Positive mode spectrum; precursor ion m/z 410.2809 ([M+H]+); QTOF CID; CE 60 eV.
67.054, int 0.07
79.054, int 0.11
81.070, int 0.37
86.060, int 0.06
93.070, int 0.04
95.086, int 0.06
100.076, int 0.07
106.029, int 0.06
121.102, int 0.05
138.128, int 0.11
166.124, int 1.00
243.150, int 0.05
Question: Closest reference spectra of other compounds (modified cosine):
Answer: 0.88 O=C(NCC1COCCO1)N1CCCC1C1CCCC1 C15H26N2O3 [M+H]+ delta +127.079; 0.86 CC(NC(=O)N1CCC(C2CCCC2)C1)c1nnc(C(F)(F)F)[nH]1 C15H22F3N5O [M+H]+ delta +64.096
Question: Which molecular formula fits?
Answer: C25H35N3O2
Question: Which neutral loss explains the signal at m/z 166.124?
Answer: C15H20N2O
Question: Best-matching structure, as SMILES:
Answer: O=C(c1ccc(C(=O)N2CCCC2C2CCCC2)nc1)N1CCCC1C1CCCC1
